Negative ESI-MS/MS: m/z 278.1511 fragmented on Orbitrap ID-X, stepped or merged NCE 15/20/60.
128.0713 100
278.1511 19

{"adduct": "[M-H]-", "candidate_formulas": "C14H21N3O3 (+0.3 ppm), C12H23F2N3S (+1.1 ppm), C11H22FN3O4 (-3.8 ppm); 5 CHNOPSFCl formulas within 5 ppm", "formula": "C14H21N3O3", "smiles": "N(CC(=O)O)(CC1CC1)C(=O)Cc1c(C)nn(C)c1C"}
